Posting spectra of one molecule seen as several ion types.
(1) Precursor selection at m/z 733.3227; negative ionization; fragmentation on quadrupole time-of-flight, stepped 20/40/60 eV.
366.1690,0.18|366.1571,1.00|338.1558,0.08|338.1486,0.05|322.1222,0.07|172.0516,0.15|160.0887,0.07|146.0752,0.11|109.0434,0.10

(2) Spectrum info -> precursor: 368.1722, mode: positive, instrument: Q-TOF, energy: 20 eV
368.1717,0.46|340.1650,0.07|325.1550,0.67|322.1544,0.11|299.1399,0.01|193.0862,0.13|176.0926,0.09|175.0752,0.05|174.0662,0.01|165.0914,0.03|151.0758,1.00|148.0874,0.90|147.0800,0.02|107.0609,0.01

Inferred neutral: 367.1650 from 733.3227 as [2M-H]-; 367.1649 from 368.1722 as [M+H]+
Formula: C19H21N5O3
Fragments: from the [2M-H]- precursor, 366.1571 C19H20N5O3-
Smiles: COc1ccc(CCC(=O)Nc2cccc(-n3nnnc3C)c2)cc1OC
